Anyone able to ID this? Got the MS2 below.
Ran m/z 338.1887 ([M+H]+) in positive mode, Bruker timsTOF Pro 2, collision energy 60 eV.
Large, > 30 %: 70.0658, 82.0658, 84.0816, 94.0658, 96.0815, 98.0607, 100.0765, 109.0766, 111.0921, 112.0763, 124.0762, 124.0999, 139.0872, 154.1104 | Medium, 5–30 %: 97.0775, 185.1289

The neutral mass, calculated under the [M+H]+ assumption, is 338.1887 - 1.0073 = 337.1814 Da.
Taking C17H24FN3O3 from the 31 candidates at 10 ppm (+3.7 ppm error, RDBE 7).
Fragments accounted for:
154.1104 C8H14N2O+, loss of C9H11FNO2
124.0762 C7H10NO+, loss of C10H15FN2O2
112.0763 C6H10NO+, loss of C11H15FN2O2
111.0921 C6H11N2+, loss of C11H14FNO3
98.0607 C5H8NO+, loss of C12H17FN2O2
Result: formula C17H24FN3O3, SMILES O=C(CCN1CCN2CCOCC2(CO)C1)Nc1cccc(F)c1
